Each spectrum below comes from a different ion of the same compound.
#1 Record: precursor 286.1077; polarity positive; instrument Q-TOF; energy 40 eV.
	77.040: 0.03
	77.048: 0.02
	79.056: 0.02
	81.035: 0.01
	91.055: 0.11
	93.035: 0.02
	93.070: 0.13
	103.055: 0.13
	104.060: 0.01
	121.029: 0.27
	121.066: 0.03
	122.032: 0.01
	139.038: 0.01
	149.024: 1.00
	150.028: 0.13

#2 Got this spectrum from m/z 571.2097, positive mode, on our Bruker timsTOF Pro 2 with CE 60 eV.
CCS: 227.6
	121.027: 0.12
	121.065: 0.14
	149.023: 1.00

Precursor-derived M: 285.1004 from 286.1077 as [M+H]+; 285.1012 from 571.2097 as [2M+H]+.
formula	C16H15NO4
fragments	from the [M+H]+ precursor, 149.024 C8H5O3+; 121.029 C7H5O2+; 103.055 C8H7+; 93.070 C7H9+; 91.055 C7H7+
smiles	c1cc(C(=O)N2CCCC2c2ccco2)ccc1C(=O)O
